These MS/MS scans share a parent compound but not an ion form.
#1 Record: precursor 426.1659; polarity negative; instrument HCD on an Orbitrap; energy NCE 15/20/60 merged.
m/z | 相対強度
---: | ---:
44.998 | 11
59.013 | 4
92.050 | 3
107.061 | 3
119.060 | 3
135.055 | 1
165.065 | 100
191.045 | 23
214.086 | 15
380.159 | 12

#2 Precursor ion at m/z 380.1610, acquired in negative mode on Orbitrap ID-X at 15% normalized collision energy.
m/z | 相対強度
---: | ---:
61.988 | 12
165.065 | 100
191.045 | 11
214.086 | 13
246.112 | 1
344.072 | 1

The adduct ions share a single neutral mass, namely 381.1677 from 426.1659 as [M+HCOO]-; 381.1683 from 380.1610 as [M-H]-.
Q: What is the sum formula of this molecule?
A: C21H23N3O4
Q: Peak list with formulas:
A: from the [M-H]- precursor, 214.086 C13H12NO2-; 165.065 C8H9N2O2-
Q: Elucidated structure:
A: COc1ccc(C2C(C(=O)NCc3ccncc3)OCC(=O)N2C2CC2)cc1
